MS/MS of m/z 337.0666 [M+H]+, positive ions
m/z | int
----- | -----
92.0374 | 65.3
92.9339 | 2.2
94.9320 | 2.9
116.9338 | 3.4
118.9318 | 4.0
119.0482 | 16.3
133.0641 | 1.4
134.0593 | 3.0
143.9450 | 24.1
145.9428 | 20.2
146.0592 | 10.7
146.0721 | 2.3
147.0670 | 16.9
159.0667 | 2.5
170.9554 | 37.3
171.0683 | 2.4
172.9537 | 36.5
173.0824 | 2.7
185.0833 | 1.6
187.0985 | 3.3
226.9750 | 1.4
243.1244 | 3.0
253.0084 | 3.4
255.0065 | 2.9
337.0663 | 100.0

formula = C14H17BrN4O
name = 4-{6-bromo-[1,2,4]triazolo[4,3-a]pyridin-3-yl}-2-cyclopropyl-6-methylmorpholine
smiles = CC1CN(c2nnc3ccc(Br)cn23)CC(C2CC2)O1
instrument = Bruker timsTOF Pro 2
collision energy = 20/40/60 eV combined
ccs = 172.6
